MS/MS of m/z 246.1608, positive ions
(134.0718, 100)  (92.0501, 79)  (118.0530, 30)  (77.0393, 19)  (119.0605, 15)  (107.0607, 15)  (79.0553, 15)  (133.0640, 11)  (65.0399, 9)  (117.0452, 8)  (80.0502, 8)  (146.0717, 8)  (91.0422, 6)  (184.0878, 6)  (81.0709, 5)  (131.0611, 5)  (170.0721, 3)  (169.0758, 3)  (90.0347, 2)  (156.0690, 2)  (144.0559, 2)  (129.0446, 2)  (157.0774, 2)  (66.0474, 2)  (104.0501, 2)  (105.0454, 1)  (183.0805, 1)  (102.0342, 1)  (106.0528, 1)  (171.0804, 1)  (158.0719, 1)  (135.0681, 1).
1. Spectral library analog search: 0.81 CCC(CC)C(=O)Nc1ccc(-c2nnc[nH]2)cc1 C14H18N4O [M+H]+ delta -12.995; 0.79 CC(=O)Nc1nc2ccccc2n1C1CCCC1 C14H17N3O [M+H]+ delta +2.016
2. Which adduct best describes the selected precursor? [M+H]+
3. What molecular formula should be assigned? C14H19N3O
4. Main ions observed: 134.0718 C7H8N3+, 119.0605 C7H7N2+, 118.0530 C7H6N2+, 117.0452 C7H5N2+, 92.0501 C6H6N+, 79.0553 C6H7+, 77.0393 C6H5+, 65.0399 C5H5+
5. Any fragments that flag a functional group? 77.0393 = phenyl
6. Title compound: N-{[1-(2-methoxyethyl)cyclopropyl]methyl}-1H-1,3-benzodiazol-2-amine
7. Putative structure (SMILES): COCCC1(CNc2nc3ccccc3[nH]2)CC1
8. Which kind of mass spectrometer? Bruker timsTOF Pro 2
9. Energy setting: 60 eV
10. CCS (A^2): 156.4
